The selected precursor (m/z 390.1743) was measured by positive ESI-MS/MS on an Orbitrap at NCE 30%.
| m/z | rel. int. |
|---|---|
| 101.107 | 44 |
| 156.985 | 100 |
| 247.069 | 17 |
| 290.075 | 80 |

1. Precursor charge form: [M+H]+
2. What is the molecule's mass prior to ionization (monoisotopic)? 389.1670
3. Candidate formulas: C21H25ClFN3O (0.0 ppm), C18H28FNO5S (-0.5 ppm), C17H26F2N3O3P (-2.5 ppm), C15H29F2NO6S (-3.4 ppm), C12H24N9O4P (-4.8 ppm); 44 CHNOPSFCl formulas within 5 ppm
4. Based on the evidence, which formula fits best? C21H25ClFN3O
5. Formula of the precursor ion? C21H26ClFN3O+
6. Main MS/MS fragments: 290.075 C16H14ClFNO+, 156.985 C7H3ClFO+, 101.107 C5H13N2+
7. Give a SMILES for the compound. Cc1ccc(C(CNC(=O)c2c(F)cccc2Cl)N2CCN(C)CC2)cc1
